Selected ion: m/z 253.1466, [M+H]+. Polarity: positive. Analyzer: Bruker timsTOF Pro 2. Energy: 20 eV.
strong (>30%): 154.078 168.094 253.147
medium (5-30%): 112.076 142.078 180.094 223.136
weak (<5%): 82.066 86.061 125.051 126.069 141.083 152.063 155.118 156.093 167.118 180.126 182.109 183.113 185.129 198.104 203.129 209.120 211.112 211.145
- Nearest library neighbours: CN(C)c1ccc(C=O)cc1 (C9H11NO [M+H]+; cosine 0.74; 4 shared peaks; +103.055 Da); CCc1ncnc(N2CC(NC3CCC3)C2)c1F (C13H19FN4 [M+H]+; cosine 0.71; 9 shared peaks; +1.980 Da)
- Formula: C12H17FN4O
- Major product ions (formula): 223.136 C11H16FN4+, 180.094 C9H11FN3+, 168.094 C8H11FN3+, 154.078 C7H9FN3+, 142.078 C6H9FN3+
- Give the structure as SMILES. CCc1ncnc(N2CC(NC3COC3)C2)c1F
